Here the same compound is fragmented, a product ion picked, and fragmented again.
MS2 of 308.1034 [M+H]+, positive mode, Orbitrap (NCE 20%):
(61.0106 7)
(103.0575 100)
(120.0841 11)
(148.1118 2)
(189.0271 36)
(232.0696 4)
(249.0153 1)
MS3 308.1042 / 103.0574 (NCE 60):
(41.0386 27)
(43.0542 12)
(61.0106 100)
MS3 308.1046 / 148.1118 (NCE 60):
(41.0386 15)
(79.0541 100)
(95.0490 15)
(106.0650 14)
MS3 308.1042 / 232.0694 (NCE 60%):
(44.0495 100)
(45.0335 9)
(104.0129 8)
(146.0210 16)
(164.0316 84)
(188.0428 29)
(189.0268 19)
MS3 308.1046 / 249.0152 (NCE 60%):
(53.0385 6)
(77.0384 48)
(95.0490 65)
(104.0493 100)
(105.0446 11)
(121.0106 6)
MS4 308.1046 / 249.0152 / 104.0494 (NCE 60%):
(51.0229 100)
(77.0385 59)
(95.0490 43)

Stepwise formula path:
C12H17F3N3OS+, minus C7H6F3N3O gives C5H11S+
C12H17F3N3OS+, minus C3H8S gives C9H9F3N3O+
Q: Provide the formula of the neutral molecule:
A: C12H16F3N3OS
Q: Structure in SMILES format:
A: CC(C)SCCNC(=O)Nc1cc(C(F)(F)F)ccn1
